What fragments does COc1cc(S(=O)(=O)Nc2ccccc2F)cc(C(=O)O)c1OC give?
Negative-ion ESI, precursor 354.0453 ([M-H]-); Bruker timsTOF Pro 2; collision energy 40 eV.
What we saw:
{109.0324, 7}
{110.0411, 100} C6H5FN-
{151.0393, 4} C8H7O3-
{153.0582, 16}
{168.9954, 6}
{181.0539, 36}
{245.0153, 30}
{280.0462, 8} C13H11FNO3S-
Collision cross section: 176.0
